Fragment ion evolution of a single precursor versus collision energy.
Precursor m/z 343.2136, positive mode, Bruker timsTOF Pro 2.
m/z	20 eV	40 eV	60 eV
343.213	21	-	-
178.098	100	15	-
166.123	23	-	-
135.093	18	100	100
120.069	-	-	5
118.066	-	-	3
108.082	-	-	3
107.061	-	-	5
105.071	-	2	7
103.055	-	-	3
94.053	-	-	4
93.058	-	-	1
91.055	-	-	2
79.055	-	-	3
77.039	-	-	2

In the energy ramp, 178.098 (C9H12N3O+) starts as the base peak and 135.093 (C8H11N2+) ends as it.
{"adduct": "[M+H]+", "formula": "C19H26N4O2", "smiles": "COc1ccccc1CCN(C)C(=O)NCc1cn2c(n1)CCCC2"}
